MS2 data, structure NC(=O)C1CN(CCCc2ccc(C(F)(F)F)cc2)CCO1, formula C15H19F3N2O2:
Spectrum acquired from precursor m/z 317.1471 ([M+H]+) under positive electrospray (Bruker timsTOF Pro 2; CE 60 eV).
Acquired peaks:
>30%: [109.0451 159.0422]
5-30%: [100.0759]
<5%: [70.0651 86.0601 119.0295 139.0360]
Collision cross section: 163.5
